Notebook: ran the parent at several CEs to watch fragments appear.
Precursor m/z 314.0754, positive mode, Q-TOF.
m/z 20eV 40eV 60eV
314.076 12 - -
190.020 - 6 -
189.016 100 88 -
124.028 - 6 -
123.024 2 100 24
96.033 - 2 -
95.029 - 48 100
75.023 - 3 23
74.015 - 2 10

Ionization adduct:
[M+H]+
Which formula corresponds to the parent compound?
C13H10F3N3O3
Which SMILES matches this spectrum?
Cn1ccnc(NC(=O)c2ccccc2OC(F)(F)F)c1=O
